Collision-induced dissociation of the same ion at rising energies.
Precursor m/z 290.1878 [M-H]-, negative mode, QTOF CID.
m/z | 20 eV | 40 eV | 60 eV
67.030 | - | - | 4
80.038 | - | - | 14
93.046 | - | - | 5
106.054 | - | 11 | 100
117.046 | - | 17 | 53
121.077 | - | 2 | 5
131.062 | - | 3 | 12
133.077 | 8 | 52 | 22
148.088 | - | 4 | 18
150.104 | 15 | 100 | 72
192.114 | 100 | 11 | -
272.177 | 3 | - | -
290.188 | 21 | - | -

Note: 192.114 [C10H14N3O-] is the top peak at low CE, replaced by 106.054 [C6H6N2-] once the energy is high.
Propose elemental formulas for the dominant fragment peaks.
192.114 C10H14N3O-; 150.104 C8H12N3-; 148.088 C8H10N3-; 133.077 C8H9N2-; 131.062 C8H7N2-; 117.046 C7H5N2-; 106.054 C6H6N2-; 80.038 C4H4N2-
What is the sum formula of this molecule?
C16H25N3O2
Assigned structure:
O=C(CC1(O)CCCCC1)N1CCCCC1c1ncc[nH]1
Name:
2-(1-hydroxycyclohexyl)-1-[2-(1H-imidazol-2-yl)piperidin-1-yl]ethan-1-one
